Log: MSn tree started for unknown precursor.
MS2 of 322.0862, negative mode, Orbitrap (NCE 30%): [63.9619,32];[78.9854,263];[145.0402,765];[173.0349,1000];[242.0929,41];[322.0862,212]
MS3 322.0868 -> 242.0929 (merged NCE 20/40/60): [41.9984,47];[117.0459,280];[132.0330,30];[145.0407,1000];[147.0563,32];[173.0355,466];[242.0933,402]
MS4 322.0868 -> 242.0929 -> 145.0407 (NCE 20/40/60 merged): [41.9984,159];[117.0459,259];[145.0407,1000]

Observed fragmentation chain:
C14H16N3O4S- -(CH4O2S)-> C13H12N3O2- -(C5H7NO)-> C8H5N2O-
Question: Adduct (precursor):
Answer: [M-H]-
Question: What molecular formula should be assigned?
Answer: C14H17N3O4S
Question: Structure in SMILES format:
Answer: CS(=O)(=O)C1CCN(C(=O)Cn2c(=O)[nH]c3ccccc32)C1
